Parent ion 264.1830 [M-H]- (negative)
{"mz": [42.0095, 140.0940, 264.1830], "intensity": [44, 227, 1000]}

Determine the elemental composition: C13H23N5O
Annotated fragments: 140.0940 C5H10N5-
Proposed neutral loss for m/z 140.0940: C8H12O
Candidate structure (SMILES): CC(CN(C)C(=O)C1CCCC1(C)C)c1nn[nH]n1
Which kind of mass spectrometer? Orbitrap ID-X
Energy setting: NCE 20%
